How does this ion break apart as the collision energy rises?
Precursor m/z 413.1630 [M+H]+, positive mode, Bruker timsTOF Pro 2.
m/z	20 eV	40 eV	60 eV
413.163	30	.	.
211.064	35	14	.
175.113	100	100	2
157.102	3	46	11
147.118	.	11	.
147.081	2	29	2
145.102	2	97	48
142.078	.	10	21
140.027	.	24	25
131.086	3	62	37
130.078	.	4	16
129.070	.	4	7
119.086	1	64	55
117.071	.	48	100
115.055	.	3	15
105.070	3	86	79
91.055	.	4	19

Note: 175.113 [C12H15O+] is the top peak at low CE, replaced by 117.071 [C9H9+] once the energy is high.
Main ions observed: 211.064 C10H12ClN2O+; 175.113 C12H15O+; 157.102 C12H13+; 147.118 C11H15+; 147.081 C10H11O+; 145.102 C11H13+; 142.078 C11H10+; 140.027 C7H7ClN+. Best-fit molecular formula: C23H25ClN2O3. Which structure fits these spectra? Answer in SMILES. Cc1ccc(C2(C(=O)NC3CCN(c4cccc(Cl)c4)C3=O)CCOCC2)cc1.
